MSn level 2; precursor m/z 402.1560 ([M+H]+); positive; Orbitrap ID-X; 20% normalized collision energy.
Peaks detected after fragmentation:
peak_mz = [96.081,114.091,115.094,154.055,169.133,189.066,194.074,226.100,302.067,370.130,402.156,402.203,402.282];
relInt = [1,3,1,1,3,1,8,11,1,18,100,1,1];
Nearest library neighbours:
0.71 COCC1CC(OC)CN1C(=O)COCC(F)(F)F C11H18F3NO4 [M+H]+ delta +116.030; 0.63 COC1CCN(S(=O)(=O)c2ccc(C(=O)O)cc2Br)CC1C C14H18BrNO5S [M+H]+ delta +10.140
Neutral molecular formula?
C17H22F3N5OS
Neutral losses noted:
CH4O (methanol) to 370.130
Canonical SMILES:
COCc1nsc(N2CCC(CN(C)c3cc(C(F)(F)F)ccn3)CC2)n1
